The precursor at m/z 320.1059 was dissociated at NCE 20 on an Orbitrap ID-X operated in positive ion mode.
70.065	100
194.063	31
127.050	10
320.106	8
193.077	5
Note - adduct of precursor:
[M+H]+
Neutral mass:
319.0991
State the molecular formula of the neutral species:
C15H17N3O3S
In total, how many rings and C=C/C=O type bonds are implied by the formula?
9
SMILES:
COc1nccnc1OC1CCN(C(=O)Cc2ccsc2)C1
